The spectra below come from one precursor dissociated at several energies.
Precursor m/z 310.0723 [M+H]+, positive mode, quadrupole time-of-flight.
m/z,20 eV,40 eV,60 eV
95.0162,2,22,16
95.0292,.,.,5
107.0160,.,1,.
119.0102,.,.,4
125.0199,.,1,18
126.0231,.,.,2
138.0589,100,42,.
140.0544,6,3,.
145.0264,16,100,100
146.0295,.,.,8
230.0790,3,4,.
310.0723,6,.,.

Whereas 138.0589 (C4H12NO2S+) is the most intense fragment under gentle conditions, 145.0264 (C7H4F3+) prevails under harsh ones.
Formula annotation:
C12H14F3NO3S
Candidate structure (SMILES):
CN(CCS(C)(=O)=O)C(=O)Cc1cc(F)c(F)cc1F
So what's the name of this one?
N-(2-methanesulfonylethyl)-N-methyl-2-(2,4,5-trifluorophenyl)acetamide
